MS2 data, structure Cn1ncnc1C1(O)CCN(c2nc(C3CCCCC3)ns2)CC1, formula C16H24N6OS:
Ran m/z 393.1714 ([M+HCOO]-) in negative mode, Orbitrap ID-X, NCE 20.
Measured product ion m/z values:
Intense (>30%): 44.9978. Moderate (5-30%): 182.0752; 264.1167; 347.1635. Faint (<5%): 325.1840.
